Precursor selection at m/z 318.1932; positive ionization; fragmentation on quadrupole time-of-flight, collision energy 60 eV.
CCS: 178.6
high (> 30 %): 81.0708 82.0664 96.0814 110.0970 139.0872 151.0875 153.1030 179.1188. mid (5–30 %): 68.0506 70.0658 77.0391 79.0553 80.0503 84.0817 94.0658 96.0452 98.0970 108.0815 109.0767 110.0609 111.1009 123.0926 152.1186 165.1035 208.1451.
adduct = [M+H]+
neutral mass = 317.1852
precursor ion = C16H24N5O2+
fragments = 179.1188 C10H15N2O+, 153.1030 C8H13N2O+, 151.0875 C8H11N2O+, 139.0872 C7H11N2O+, 110.0970 C7H12N+, 96.0814 C6H10N+, 82.0664 C5H8N+, 81.0708 C6H9+
diagnostic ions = 84.0817 = tetrahydropyridinium (piperidine type)
formula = C16H23N5O2
rdbe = 8
groups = tertiary amine, piperidine
smiles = CCc1nnc(C2CCCN(Cc3nc(C4CC4)no3)C2C)o1
